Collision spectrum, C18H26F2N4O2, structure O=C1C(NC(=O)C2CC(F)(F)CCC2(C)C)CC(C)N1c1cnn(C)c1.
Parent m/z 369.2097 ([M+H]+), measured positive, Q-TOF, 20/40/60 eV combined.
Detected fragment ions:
195.1245 100; 369.2102 46; 127.0921 42; 178.0979 39; 124.0873 29; 107.0861 21; 349.2039 16; 124.0510 11; 85.0455 7; 79.0549 6; 91.0547 6; 147.0985 6; 150.1033 3; 351.1998 3; 105.0705 3
